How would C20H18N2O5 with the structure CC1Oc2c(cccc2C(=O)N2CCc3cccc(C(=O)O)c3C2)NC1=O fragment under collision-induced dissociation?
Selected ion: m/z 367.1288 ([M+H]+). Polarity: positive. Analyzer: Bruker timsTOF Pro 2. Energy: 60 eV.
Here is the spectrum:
strong (>30%): 136.040 [C7H6NO2+] 162.056 [C9H8NO2+] 190.051 [C10H8NO3+]
medium (5-30%): 79.055 [C6H7+] 91.055 [C7H7+] 106.066 [C7H8N+] 108.045 [C6H6NO+] 118.029 [C7H4NO+] 119.050 [C8H7O+] 133.053 [C8H7NO+] 134.061 [C8H8NO+] 144.045 [C9H6NO+] 148.040 [C8H6NO2+] 172.040 [C10H6NO2+]
weak (<5%): 77.039 [C6H5+] 80.052 106.029 [C6H4NO+] 115.055 [C9H7+] 116.050 [C8H6N+] 146.024 [C8H4NO2+]
